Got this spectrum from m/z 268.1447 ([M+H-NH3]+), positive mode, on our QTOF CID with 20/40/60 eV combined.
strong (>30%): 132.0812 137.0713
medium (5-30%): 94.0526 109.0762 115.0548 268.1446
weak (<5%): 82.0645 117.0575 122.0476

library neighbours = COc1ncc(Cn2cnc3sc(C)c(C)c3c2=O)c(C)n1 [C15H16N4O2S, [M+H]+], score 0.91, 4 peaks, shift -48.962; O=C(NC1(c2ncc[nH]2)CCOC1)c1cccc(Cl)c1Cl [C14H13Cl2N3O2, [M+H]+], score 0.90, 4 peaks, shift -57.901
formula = C16H20N4O
groups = amide; primary amine; benzene ring; imidazole
smiles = c1(C(C)C)nc(C(=O)NC2Cc3ccccc3C2N)c[nH]1
